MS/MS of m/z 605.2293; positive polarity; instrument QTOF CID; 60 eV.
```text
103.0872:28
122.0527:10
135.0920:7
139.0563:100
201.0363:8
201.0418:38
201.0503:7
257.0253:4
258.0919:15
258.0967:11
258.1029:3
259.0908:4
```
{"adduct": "[2M+H]+", "neutral_mass": "302.1100", "formula": "C13H19FN2O3S", "fragments": "259.0908 C11H16FN2O2S+, 103.0872 C4H11N2O+", "smiles": "CCC(NC(C)c1ccc(S(C)(=O)=O)c(F)c1)C(N)=O", "name": "2-{[1-(3-fluoro-4-methanesulfonylphenyl)ethyl]amino}butanamide"}
